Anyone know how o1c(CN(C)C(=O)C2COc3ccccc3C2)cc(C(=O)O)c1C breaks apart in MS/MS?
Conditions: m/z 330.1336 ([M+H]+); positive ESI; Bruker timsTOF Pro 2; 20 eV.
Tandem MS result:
Dominant (> 30 %): [139.039 [C7H7O3+]]
Intermediate (5–30 %): [192.102 [C11H14NO2+] 204.102 [C12H14NO2+] 330.134 [C18H20NO5+]]
Minor (≤ 5 %): [121.029 [C7H5O2+]]
